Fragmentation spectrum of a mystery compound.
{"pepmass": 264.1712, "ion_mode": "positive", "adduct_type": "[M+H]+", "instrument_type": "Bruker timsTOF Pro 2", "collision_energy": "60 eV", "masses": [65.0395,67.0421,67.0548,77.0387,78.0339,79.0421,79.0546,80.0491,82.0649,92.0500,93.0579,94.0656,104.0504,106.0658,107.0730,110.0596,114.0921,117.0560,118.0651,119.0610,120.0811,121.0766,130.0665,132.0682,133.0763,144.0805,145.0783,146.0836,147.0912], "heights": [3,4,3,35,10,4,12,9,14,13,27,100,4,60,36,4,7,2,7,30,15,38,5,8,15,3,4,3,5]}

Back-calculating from [M+H]+, 264.1712 - 1.0073 yields a neutral mass of 263.1639 Da.
Mass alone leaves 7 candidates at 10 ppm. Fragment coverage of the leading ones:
C7H21N9S -0.5 ppm, 46%
C14H21N3O2 +2.1 ppm, 99%
C12H26NO3P -4.2 ppm, 21%
C7H18FN9O +7.9 ppm, 61%
Best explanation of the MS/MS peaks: C14H21N3O2 (+2.1 ppm, RDBE 6).
Assign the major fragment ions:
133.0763 C8H9N2+, loss of C6H13NO2
121.0766 C7H9N2+, loss of C7H13NO2
120.0811 C8H10N+, loss of C6H12N2O2
119.0610 C7H7N2+, loss of C7H15NO2
107.0730 C7H9N+, loss of C7H13N2O2
106.0658 C7H8N+, loss of C7H14N2O2
94.0656 C6H8N+, loss of C8H14N2O2
93.0579 C6H7N+, loss of C8H15N2O2
77.0387 C6H5+, loss of C8H17N3O2
Matched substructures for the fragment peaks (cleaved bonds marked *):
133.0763 *CN(*)Cc1ccncc1C
121.0766 *N(*)Cc1ccncc1C
119.0610 *N(*)Cc1ccncc1C
107.0730 *Cc1ccncc1C
Candidate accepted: COCC1(C(N)=O)CCCN1Cc1ccncc1C, C14H21N3O2.
